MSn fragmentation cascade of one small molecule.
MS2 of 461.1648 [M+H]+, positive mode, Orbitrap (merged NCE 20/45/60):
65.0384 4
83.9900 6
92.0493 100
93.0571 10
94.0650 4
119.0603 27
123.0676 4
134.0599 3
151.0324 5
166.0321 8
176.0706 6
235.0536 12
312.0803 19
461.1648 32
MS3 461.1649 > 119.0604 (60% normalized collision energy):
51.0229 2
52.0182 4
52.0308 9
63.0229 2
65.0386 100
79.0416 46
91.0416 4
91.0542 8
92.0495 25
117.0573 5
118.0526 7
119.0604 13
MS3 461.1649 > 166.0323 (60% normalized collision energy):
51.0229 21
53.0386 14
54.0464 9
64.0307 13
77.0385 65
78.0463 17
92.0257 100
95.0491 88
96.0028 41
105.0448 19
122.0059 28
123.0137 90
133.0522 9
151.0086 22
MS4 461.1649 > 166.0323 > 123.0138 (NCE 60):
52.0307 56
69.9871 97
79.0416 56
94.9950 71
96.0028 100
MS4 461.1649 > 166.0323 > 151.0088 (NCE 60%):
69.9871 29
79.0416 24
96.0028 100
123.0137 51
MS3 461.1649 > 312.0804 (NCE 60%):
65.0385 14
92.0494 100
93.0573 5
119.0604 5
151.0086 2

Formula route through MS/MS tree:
C25H25N4O3S+ -(C18H18N2O3S)-> C7H7N2+
C25H25N4O3S+ -(C17H17N3O2)-> C8H8NOS+ -(C2H3O)-> C6H5NS+
C25H25N4O3S+ -(C17H17N3O2)-> C8H8NOS+ -(CH3)-> C7H5NOS+
C25H25N4O3S+ -(C9H11NO)-> C16H14N3O2S+
formula: C25H24N4O3S
smiles: COc1ccc(N2C(=O)C(CC(=O)Nc3cccc(C)c3)N(Cc3ccncc3)C2=S)cc1
